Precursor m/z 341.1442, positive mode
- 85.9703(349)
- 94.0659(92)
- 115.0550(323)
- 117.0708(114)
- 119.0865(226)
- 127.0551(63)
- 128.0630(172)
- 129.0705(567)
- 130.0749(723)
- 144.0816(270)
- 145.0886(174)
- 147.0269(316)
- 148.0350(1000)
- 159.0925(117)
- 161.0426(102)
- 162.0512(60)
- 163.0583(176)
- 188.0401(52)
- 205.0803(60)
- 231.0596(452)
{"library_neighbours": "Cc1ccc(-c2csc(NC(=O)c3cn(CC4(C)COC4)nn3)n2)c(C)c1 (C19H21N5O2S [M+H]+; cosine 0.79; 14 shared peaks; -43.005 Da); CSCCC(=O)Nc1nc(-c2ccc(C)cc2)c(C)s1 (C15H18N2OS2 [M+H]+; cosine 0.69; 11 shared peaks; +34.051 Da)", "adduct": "[M+H]+", "formula": "C18H20N4OS", "smiles": "Cc1ccc(-c2cnc(NC(=O)NCCn3cccc3)s2)c(C)c1", "name": "3-[5-(2,4-dimethylphenyl)-1,3-thiazol-2-yl]-1-[2-(1H-pyrrol-1-yl)ethyl]urea", "instrument": "Bruker timsTOF Pro 2", "collision_energy": "60 eV", "ccs": "183.0"}
